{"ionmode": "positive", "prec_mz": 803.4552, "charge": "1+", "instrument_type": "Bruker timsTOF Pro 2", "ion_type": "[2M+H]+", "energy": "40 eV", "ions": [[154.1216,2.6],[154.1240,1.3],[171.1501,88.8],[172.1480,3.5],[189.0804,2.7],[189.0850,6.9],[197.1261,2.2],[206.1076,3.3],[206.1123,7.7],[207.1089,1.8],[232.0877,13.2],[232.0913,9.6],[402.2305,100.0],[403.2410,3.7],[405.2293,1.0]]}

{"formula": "C21H28FN5O2", "smiles": "Cn1ccnc1C(NC(=O)NCCCN1CCCCCC1=O)c1cccc(F)c1"}
